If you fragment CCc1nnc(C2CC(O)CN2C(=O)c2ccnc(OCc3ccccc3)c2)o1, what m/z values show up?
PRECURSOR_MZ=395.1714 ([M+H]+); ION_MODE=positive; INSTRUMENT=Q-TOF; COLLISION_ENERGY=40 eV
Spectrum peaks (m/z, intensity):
mz_values: [212.072,189.067,184.077,166.066,122.024,91.055]
intensity_values: [15.2,6.5,8.2,2.8,5.7,100.0]
